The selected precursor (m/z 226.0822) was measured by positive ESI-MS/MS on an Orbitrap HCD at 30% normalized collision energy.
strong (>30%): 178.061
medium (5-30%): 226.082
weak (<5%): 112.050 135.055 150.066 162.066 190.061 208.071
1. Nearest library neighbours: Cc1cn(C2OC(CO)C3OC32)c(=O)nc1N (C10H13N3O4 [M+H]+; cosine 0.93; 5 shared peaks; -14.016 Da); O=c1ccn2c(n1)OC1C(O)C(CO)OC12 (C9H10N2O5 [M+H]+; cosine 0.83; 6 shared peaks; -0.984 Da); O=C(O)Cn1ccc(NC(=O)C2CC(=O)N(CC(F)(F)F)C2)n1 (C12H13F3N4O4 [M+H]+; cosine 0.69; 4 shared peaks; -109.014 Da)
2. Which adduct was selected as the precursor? [M+H]+
3. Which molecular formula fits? C9H11N3O4
4. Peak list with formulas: 178.061 C8H8N3O2+, 162.066 C8H8N3O+, 135.055 C7H7N2O+
5. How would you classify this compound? Ethers
6. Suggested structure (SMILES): N=c1ccn2c(n1)OC1C(O)C(CO)OC12
